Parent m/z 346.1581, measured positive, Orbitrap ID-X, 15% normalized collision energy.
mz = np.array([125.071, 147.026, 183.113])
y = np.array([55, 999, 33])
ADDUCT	[M+H]+
CANDIDATE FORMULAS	C18H23N3O2S (-0.8 ppm), C15H27ClF3NS (+1.0 ppm), C15H24FN3O3S (-4.1 ppm); 28 CHNOPSFCl formulas within 5 ppm
FORMULA	C18H23N3O2S
SMILES	CC(=O)N(C)C1CCN(C(=O)NCc2csc3ccccc23)CC1
